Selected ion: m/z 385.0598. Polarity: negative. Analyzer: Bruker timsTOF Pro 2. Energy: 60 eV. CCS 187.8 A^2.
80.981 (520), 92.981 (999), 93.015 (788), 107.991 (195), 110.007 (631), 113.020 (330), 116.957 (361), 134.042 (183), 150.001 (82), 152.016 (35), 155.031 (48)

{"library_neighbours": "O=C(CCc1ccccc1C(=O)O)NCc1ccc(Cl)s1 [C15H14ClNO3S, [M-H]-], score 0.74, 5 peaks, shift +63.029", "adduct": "[M-H]-", "neutral_mass": "386.0667", "formula": "C17H17ClF2N2O2S", "name": "N-[(5-chlorothiophen-2-yl)methyl]-2-[2-(2,4-difluorophenyl)morpholin-4-yl]acetamide", "smiles": "O=C(CN1CCOC(c2ccc(F)cc2F)C1)NCc1ccc(Cl)s1"}
